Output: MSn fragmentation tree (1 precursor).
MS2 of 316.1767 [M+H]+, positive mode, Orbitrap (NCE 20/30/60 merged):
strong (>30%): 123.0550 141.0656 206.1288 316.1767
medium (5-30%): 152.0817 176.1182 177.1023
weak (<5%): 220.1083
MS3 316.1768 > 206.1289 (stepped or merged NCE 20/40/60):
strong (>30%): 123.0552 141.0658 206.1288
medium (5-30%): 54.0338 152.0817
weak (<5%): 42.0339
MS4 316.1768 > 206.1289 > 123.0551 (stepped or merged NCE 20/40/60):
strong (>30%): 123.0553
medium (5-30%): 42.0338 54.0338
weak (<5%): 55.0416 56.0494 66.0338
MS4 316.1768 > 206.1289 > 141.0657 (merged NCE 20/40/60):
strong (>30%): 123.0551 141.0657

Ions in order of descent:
C16H22N5O2+ -(C5H6N2O)-> C11H16N3O+ -(C5H9N)-> C6H7N2O+
formula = C16H21N5O2
smiles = Cc1ccc(OCC2CCN(C(=O)c3cc(C)nn3C)C2)nn1
